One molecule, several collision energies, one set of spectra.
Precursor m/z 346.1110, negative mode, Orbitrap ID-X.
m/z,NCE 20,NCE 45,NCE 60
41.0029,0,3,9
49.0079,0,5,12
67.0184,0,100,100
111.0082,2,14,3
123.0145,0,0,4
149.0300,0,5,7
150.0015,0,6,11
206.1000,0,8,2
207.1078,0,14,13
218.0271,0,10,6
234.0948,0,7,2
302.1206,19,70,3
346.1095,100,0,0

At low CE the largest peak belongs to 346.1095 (C18H20NO4S-); by high CE, 67.0184 (C4H3O-) is largest.
- Which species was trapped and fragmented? [M-H]-
- Fragment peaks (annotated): 302.1206 C17H20NO2S-; 218.0271 C11H8NO2S-; 150.0015 C7H4NOS-; 67.0184 C4H3O-; 49.0079 C4H-
- Write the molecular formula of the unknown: C18H21NO4S
- Candidate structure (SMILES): CC(C)(C)C1CCc2c(sc(NC(=O)c3ccco3)c2C(=O)O)C1
- State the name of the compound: CaCCinh-A01
